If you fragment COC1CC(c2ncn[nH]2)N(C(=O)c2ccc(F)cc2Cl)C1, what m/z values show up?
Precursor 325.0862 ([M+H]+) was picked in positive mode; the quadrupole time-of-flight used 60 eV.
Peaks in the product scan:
strong (>30%): 128.991 [C6H3ClF+] 156.988
medium (5-30%): 108.985 [C6H2Cl+]
weak (<5%): 74.015 93.014 [C6H2F+] 94.022 [C6H3F+] 111.025
